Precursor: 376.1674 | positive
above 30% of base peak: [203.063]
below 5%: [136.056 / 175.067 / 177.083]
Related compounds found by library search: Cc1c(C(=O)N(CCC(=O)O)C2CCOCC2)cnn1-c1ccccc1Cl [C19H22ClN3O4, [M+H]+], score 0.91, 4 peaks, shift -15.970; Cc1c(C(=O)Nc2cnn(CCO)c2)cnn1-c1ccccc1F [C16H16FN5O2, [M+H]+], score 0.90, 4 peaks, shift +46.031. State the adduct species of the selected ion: [M+H]+. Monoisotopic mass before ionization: 375.1594. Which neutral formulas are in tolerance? C19H22FN3O4 (+1.8 ppm), C14H22F5N3O3 (+5.3 ppm), C14H31ClNO6P (+6.3 ppm), C11H23F2N5O7 (+9.5 ppm); 83 CHNOPSFCl formulas within 10 ppm. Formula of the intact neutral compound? C19H22FN3O4. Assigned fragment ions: 203.063 C11H8FN2O+. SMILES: Cc1c(C(=O)N(CCC(=O)O)C2CCOCC2)cnn1-c1ccccc1F. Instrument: Bruker timsTOF Pro 2. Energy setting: 40 eV. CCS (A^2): 187.9.
